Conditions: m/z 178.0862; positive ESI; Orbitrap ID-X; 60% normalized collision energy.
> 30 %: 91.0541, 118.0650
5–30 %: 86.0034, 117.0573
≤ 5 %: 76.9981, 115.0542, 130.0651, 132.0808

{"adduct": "[M+H]+", "candidate_formulas": "C10H11NO2 (-0.3 ppm), C5H12ClN5 (+4.5 ppm)", "formula": "C10H11NO2", "diagnostic_ions": "91.0541 = benzyl/tropylium", "smiles": "O=C(O)CC1CNc2ccccc21"}
